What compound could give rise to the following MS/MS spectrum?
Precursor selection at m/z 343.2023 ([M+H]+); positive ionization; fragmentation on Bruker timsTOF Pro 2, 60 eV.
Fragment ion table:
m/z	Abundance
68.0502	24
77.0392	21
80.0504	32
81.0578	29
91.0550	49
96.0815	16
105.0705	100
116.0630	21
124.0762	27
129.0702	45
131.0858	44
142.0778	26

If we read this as [M+H]+, the neutral should be 343.2023 - 1.0073 = 342.1950 Da.
Formula: C20H26N2O3, +2.0 ppm, RDBE 9 (one of 40 candidates at 10 ppm).
Can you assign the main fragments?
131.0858 C10H11+, loss of C10H16N2O3
129.0702 C10H9+, loss of C10H18N2O3
124.0762 C7H10NO+, loss of C13H17NO2
105.0705 C8H9+, loss of C12H18N2O3
91.0550 C7H7+, loss of C13H20N2O3; benzyl/tropylium
81.0578 C5H7N+, loss of C15H20NO3
80.0504 C5H6N+, loss of C15H21NO3
Compound: Cc1ccc(C2OCCCC2C(=O)NCc2c(C)noc2CC)cc1; Formula: C20H26N2O3
